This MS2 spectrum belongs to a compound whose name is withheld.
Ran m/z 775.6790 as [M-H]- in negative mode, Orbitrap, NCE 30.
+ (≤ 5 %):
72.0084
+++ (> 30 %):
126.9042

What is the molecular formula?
C15H11I4NO4
Equivalents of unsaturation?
9
Elucidated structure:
NC(Cc1cc(I)c(Oc2cc(I)c(O)c(I)c2)c(I)c1)C(=O)O
Name:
L-thyroxine
Found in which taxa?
Homo sapiens
